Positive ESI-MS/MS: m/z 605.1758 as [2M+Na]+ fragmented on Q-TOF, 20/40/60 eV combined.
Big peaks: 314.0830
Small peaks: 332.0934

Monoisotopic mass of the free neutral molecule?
291.0929
Deduce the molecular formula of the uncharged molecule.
C15H17NO3S
